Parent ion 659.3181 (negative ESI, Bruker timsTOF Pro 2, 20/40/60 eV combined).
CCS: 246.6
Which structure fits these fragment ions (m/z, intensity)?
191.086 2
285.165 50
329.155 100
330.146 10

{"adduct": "[2M-H]-", "formula": "C15H26N2O4S", "smiles": "CCC1CCN(S(=O)(=O)N2CC(C(=O)O)C(C3CC3)C2)CC1"}
